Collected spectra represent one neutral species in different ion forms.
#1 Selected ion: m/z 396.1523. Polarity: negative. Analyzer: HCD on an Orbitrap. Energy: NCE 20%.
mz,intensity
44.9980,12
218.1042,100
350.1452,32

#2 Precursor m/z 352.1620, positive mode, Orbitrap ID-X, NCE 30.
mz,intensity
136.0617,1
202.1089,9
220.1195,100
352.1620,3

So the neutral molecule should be 351.1541 from 396.1523 as [M+HCOO]-, 351.1547 from 352.1620 as [M+H]+.
1. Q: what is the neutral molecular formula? C15H21N5O5
2. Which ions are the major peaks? from the [M+H]+ precursor, 220.1195 C10H14N5O+; 202.1089 C10H12N5+
3. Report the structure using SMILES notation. OCC1OC(n2cnc3c(NC4CCCC4O)ncnc32)C(O)C1O
4. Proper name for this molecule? N-2-Hydroxycyclopentyladenosine
